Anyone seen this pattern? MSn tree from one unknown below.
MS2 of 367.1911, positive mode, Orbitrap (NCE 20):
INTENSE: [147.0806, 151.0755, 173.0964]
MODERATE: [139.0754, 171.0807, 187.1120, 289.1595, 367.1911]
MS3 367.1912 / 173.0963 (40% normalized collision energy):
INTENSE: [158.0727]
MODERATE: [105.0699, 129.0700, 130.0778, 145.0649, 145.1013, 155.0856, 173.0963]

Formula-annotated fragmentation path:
C23H27O4+, minus C11H14O3 gives C12H13O+
Adduct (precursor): [M+H]+
What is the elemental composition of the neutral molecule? C23H26O4
Structural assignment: CC(=O)OCC(=O)C1=CCC2C3CCC4=CC(=O)C=CC4(C)C3=CCC12C
